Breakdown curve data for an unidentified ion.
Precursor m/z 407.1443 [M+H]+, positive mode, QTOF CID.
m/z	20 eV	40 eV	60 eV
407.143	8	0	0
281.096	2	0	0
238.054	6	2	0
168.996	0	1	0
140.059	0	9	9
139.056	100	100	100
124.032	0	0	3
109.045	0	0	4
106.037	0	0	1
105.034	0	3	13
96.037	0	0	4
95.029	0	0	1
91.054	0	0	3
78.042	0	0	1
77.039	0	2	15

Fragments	139.056 C8H8FO+, 105.034 C7H5O+, 77.039 C6H5+
Formula	C20H23FN2O4S
Smiles	COc1ccc(CN(C)C(=O)c2cccc(S(=O)(=O)N3CCCC3)c2)cc1F
